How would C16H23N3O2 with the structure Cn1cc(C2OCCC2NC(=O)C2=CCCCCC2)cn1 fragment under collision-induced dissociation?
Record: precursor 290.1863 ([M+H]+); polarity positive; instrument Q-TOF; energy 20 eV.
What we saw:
95.0857 = 182 <C7H11+>; 123.0807 = 999 <C8H11O+>; 150.1029 = 313 <C8H12N3+>; 151.0875 = 28 <C8H11N2O+>
168.1136 = 163 <C8H14N3O+>; 208.1336 = 138 <C12H18NO2+>; 290.1863 = 170 <C16H24N3O2+>
Ion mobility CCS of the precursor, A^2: 179.4
